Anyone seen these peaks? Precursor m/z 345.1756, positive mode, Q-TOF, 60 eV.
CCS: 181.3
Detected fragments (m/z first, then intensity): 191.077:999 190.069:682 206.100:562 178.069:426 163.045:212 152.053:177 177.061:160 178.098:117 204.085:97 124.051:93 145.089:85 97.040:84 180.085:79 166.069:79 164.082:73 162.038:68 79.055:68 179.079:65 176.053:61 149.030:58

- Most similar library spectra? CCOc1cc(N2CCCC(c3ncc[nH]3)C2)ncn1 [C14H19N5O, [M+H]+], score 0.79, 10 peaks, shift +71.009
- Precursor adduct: [M+H]+
- Formula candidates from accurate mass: C10H26ClFN8S (+2.8 ppm), C18H24N4OS (+3.6 ppm), C11H25FN4O7 (-7.0 ppm), C9H23F2N8O2P (+9.8 ppm); 49 CHNOPSFCl formulas within 10 ppm
- What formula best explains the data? C18H24N4OS
- Assign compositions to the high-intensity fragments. 206.100 C12H16NS+; 191.077 C11H13NS+; 190.069 C11H12NS+; 178.098 C9H12N3O+; 178.069 C10H12NS+; 177.061 C10H11NS+; 163.045 C9H9NS+; 152.053 C8H10NS+
- Ring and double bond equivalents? 9
- What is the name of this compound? 2-[1-(3-ethoxypyrazin-2-yl)piperidin-3-yl]-4,5,6,7-tetrahydro-1,3-benzothiazole
- Any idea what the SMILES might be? CCOc1nccnc1N1CCCC(c2nc3c(s2)CCCC3)C1
